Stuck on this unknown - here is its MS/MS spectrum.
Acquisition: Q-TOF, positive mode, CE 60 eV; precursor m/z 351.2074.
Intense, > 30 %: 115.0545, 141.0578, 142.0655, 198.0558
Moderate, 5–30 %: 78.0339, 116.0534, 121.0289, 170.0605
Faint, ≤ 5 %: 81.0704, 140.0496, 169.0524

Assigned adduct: [M+H]+. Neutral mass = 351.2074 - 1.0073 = 350.2001 Da.
33 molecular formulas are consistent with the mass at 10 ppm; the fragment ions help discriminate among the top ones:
C15H26N8S 0.0 ppm, 91%
C22H26N2O2 +2.0 ppm, 96%
C17H27ClN6 +4.4 ppm, 58%
C15H23FN8O +6.4 ppm, 60%
Top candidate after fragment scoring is C22H26N2O2 at +2.0 ppm with RDBE 11.
Interpretation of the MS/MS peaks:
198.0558 C12H8NO2+, loss of C10H19N
170.0605 C11H8NO+, loss of C11H19NO
169.0524 C11H7NO+, loss of C11H20NO
142.0655 C10H8N+, loss of C12H19NO2
141.0578 C10H7N+, loss of C12H20NO2
121.0289 C7H5O2+, loss of C15H22N2
78.0339 C5H4N+, loss of C17H23NO2
Annotated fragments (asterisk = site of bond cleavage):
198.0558 *C(=O)c1ccc(Oc2cccnc2)cc1
170.0605 *c1ccc(Oc2cccnc2)cc1
169.0524 *c1ccc(Oc2cccnc2)cc1
121.0289 *Oc1ccc(C(*)=O)cc1
Conclusion: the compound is O=C(c1ccc(Oc2cccnc2)cc1)N1CCCC(C2CCC2)CC1, formula C22H26N2O2.
